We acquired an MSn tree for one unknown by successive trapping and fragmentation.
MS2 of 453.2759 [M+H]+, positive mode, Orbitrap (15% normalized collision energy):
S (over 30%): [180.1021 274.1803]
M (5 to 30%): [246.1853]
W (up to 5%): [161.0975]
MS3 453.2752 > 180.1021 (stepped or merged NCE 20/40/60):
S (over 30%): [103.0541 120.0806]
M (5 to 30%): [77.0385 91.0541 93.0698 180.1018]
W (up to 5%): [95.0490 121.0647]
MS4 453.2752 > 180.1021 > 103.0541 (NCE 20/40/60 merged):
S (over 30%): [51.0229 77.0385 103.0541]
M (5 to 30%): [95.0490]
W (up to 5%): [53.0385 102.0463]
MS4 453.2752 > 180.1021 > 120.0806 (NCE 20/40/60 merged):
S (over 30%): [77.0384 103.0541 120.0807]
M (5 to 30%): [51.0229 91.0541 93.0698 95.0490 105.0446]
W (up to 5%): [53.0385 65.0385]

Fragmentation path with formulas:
C27H37N2O4+ -(C17H23NO2)-> C10H14NO2+ -(C2H7NO2)-> C8H7+
C27H37N2O4+ -(C17H23NO2)-> C10H14NO2+ -(C2H4O2)-> C8H10N+
formula: C27H36N2O4
smiles: COC(=O)C(Cc1ccccc1)NC(=O)C(CC(C)C)NC(=O)c1ccc(C(C)(C)C)cc1
